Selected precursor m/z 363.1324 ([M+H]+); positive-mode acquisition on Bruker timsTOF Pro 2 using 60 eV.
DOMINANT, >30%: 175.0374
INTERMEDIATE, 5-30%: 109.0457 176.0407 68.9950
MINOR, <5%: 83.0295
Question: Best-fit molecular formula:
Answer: C19H17F3N2O2
Question: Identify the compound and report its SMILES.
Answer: CN(Cc1ccc(OC(F)(F)F)cc1)C(=O)NCC#Cc1ccccc1
